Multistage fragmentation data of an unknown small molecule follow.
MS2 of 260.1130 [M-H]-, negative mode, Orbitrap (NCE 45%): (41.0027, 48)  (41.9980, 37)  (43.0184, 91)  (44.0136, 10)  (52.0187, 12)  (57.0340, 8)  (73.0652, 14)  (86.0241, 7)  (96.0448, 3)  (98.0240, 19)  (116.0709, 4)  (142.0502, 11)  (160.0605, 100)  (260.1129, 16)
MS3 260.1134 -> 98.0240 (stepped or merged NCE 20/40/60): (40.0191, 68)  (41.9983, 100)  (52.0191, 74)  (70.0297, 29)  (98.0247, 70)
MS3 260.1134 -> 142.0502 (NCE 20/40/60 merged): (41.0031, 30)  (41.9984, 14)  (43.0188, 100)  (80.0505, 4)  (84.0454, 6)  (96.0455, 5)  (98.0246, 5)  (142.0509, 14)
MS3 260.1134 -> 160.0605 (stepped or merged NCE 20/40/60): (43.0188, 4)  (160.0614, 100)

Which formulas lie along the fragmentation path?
C11H18NO6- -(C7H14O4)-> C4H4NO2-
C11H18NO6- -(C5H10O3)-> C6H8NO3-
C11H18NO6- -(C5H8O2)-> C6H10NO4-
FORMULA: C11H19NO6
SMILES: CC(C)(C)OC(=O)N1CC(CO)OC(C(=O)O)C1
